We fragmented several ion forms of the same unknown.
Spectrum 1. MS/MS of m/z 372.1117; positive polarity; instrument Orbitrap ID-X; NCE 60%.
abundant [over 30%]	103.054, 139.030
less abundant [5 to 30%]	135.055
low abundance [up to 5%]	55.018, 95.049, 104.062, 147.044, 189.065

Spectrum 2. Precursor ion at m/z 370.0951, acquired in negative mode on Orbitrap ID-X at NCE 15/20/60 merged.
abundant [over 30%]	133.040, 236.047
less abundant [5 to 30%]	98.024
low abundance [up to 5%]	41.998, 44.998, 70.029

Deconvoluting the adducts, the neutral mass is 371.1044 from 372.1117 as [M+H]+; 371.1024 from 370.0951 as [M-H]-.
Question: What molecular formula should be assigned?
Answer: C19H18ClN3O3
Question: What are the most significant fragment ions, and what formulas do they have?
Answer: from the [M-H]- precursor, 236.047 C12H11ClNO2-
Question: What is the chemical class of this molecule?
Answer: Organoheterocyclic compounds > Benzisoxazoles
Question: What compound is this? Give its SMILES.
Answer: O=C(CCC(=O)Nc1noc2ccccc12)NCCc1ccc(Cl)cc1
Question: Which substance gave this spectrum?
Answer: N-(1,2-BENZOXAZOL-3-YL)-N'-[2-(4-CHLOROPHENYL)ETHYL]BUTANEDIAMIDE
